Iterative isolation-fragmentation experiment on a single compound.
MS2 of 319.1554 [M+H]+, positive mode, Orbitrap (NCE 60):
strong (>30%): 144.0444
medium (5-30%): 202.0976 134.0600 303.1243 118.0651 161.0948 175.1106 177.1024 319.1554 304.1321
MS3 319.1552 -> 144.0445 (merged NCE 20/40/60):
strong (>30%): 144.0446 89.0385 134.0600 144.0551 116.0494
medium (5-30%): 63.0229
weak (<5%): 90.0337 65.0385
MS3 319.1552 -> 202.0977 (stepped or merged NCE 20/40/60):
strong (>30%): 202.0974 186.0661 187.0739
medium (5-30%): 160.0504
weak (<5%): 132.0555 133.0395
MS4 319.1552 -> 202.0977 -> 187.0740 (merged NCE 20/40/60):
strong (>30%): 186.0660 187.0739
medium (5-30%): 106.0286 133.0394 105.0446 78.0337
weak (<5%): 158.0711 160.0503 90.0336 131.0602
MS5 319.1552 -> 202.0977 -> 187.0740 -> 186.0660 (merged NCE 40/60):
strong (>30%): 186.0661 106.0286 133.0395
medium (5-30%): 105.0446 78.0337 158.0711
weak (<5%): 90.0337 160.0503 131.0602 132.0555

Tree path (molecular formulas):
C19H19N4O+ -(C10H13N3)-> C9H6NO+
C19H19N4O+ -(C8H7N)-> C11H12N3O+ -(CH3)-> C10H9N3O+ -(H)-> C10H8N3O+
FORMULA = C19H18N4O
NAME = EiM08-38465
SMILES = CC(C)c1nc2ccc(NC(=O)c3cccc4[nH]ccc34)cc2[nH]1
